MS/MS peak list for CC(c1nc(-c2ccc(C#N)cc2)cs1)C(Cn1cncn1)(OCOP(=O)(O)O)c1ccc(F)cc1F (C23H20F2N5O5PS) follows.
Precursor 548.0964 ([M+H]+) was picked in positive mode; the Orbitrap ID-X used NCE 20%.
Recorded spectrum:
227.0632	23,
351.0755	100,
420.1090	34,
450.1192	69
